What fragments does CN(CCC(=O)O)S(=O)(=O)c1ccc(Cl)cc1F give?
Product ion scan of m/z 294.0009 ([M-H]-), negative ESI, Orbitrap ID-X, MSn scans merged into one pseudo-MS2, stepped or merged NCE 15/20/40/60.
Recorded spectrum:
[63.962,6] [64.970,15] [108.985,33] [111.001,12] [122.988,6] [128.991,41] [138.012,11] [141.983,7] [174.962,100] [219.984,24] [221.979,73] [294.000,6]
